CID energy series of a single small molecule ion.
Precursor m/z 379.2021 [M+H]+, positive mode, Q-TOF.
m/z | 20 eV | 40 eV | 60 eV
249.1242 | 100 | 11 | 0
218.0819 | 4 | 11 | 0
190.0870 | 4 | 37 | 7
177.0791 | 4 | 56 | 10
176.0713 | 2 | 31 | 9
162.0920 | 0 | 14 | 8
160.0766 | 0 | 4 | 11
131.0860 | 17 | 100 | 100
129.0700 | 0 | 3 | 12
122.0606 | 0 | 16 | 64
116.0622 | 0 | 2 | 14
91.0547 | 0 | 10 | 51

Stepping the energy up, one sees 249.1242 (C13H17N2O3+) lose its lead to 131.0860 (C10H11+).
What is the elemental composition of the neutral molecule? C23H26N2O3. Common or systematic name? N-methyl-2-[4-(2-oxopyrrolidin-1-yl)phenoxy]-N-(1,2,3,4-tetrahydronaphthalen-1-yl)acetamide. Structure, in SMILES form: CN(C(=O)COc1ccc(N2CCCC2=O)cc1)C1CCCc2ccccc21.
